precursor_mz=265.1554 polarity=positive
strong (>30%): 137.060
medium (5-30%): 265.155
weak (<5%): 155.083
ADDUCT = [M+H]+
CANDIDATE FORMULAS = C7H20N8OS (+0.2 ppm), C14H20N2O3 (+2.8 ppm), C12H22F2N2S (+3.6 ppm), C12H17FN6 (-6.6 ppm), C8H21N6O2P (+6.7 ppm); 13 CHNOPSFCl formulas within 10 ppm
FORMULA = C14H20N2O3
FRAGMENTS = 137.060 C8H9O2+
SMILES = CC(=O)NC1CCN(C(=O)c2ccoc2C(C)C)C1
INSTRUMENT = Bruker timsTOF Pro 2
COLLISION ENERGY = 20 eV
CCS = 157.9
